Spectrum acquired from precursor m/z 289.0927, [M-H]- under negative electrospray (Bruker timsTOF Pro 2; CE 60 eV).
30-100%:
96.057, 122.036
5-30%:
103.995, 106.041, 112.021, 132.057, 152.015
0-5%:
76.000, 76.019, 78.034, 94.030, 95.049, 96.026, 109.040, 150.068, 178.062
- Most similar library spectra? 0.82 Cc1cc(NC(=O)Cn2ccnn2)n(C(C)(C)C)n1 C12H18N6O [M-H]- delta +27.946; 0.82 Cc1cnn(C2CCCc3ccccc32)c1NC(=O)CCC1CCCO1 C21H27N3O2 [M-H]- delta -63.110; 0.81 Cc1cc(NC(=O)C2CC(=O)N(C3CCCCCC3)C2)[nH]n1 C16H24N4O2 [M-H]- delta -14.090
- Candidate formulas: C9H18F3N2O3P (-2.5 ppm), C11H13F3N4O2 (+3.2 ppm), C9H18N6OS2 (+5.6 ppm), C8H17F3N4O2S (-8.5 ppm); 35 CHNOPSFCl formulas within 10 ppm
- Give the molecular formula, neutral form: C11H13F3N4O2
- Can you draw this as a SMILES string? Cc1cc(NC(=O)C2CC(=O)N(CC(F)(F)F)C2)[nH]n1
